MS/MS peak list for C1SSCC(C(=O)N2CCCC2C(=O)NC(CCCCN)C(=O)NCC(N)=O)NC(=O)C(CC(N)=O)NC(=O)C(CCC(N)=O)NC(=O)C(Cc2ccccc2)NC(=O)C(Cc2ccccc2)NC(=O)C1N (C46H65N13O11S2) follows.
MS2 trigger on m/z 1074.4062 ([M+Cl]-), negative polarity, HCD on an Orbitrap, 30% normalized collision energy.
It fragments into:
mz,intensity,formula
201.1351,363,C8H17N4O2-
298.1876,685,
367.2097,636,
399.1819,494,
507.2350,999,
